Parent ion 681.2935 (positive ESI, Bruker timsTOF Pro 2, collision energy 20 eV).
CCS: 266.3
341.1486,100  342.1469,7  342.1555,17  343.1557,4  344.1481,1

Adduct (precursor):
[2M+H]+
Assigned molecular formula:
C19H20N2O4
Interpreted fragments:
341.1486 C19H21N2O4+
